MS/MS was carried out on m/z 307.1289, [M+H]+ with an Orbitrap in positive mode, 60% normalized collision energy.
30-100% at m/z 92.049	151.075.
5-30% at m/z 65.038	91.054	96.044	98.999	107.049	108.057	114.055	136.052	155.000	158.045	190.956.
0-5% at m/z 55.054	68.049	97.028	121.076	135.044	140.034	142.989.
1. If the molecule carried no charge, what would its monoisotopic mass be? 306.1216
2. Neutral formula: C15H18N2O5
3. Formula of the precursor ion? C15H19N2O5+
4. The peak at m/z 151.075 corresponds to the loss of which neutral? C6H8N2O3
5. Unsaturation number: 8
